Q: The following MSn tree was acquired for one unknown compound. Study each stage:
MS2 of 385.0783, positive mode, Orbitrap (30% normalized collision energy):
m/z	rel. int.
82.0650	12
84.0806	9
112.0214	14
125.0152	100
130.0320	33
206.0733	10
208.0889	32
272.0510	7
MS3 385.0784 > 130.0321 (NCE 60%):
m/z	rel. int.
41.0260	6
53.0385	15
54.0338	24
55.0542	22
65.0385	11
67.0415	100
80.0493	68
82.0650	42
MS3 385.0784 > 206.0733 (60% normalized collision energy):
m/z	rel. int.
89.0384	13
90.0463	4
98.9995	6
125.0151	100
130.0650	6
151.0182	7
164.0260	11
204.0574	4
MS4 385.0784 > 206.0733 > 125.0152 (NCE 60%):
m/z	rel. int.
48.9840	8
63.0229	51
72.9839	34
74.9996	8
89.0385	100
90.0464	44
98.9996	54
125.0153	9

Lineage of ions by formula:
C17H19ClFN2O3S+ -(C12H11ClFNO2)-> C5H8NOS+
Adduct: [M+H]+. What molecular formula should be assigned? C17H18ClFN2O3S. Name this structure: 2-({1-[(3-chlorophenyl)methanesulfonyl]pyrrolidin-3-yl}methoxy)-5-fluoropyridine. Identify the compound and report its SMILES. c1cc(Cl)cc(CS(=O)(=O)N2CCC(COc3ccc(F)cn3)C2)c1.
